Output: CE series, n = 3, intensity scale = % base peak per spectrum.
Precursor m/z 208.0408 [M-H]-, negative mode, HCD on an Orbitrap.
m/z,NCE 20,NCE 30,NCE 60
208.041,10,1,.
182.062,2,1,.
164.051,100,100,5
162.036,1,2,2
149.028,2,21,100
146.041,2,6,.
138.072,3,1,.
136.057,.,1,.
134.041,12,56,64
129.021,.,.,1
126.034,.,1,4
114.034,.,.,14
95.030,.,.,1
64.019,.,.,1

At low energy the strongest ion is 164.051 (C9H7FNO-), but at high energy 149.028 (C8H4FNO-) outgrows it.
Question: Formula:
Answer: C10H8FNO3
Question: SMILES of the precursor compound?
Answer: O=C(O)CN1C(=O)Cc2cc(F)ccc21
